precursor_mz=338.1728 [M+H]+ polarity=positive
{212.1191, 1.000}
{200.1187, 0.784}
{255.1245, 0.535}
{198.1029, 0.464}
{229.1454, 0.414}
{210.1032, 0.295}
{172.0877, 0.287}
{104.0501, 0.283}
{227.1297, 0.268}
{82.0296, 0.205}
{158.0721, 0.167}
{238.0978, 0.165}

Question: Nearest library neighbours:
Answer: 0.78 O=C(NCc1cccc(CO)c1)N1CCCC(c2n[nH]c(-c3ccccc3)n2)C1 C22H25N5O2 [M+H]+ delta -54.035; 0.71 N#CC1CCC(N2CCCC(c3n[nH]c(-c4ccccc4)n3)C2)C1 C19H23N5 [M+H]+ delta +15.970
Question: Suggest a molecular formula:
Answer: C17H19N7O
Question: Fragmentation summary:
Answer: 255.1245 C14H15N4O+, 212.1191 C13H14N3+, 200.1187 C12H14N3+
Question: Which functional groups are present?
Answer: amide, benzene ring, piperidine
Question: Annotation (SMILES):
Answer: Cn1nncc1C(=O)N1CCCC(c2nc(-c3ccccc3)n[nH]2)C1
Question: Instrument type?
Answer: Bruker timsTOF Pro 2
Question: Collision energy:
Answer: 40 eV
Question: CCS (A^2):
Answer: 179.2
